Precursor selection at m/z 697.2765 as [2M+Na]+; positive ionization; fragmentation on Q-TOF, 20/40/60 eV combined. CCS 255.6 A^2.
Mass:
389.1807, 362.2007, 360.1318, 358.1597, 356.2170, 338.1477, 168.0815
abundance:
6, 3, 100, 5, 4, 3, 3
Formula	C19H19N3O3
Fragments	360.1318 C19H19N3NaO3+; 168.0815 C12H10N+
Groups	amide; imide; benzene ring; pyridine
Smiles	O=C(CCN1C(=O)CCC1=O)NC(c1ccccc1)c1ccccn1
